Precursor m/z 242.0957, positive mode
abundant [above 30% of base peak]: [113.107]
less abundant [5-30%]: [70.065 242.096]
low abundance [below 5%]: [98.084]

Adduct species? [M+H]+
Theoretical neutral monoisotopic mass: 241.0885
Formula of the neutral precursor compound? C10H15N3O2S
Which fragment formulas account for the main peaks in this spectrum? 113.107 C6H13N2+, 70.065 C4H8N+
Sum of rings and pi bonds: 5
Which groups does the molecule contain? carboxylic acid; tertiary amine; piperazine; thiazole
Compound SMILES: C(c1nc(C(=O)O)cs1)N1CCN(C)CC1
Instrument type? Orbitrap ID-X
Energy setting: 30% (normalized)
